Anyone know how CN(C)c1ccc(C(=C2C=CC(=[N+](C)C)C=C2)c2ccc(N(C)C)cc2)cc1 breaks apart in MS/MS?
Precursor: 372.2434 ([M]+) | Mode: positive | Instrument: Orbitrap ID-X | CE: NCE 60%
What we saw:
{134.0961, 4} C9H12N+
{208.1122, 3} C15H14N+
{235.1232, 4} C16H15N2+
{236.1309, 7} C16H16N2+
{251.1543, 16} C17H19N2+
{284.1438, 3} C21H18N+
{328.1935, 7} C23H24N2+
{356.2124, 100} C24H26N3+
{357.2199, 5} C24H27N3+
{372.2436, 42} C25H30N3+
